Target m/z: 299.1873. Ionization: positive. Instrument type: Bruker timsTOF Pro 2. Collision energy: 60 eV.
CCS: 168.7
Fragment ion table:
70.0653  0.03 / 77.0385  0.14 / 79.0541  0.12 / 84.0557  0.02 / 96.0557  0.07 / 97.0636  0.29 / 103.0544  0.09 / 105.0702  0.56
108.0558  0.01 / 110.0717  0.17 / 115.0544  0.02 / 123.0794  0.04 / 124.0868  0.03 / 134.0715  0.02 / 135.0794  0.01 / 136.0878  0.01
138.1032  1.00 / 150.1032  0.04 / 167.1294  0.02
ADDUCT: [M+H]+
FORMULA: C17H22N4O
SMILES: Cc1ccccc1CC(=O)N1CCCC(c2nncn2C)C1
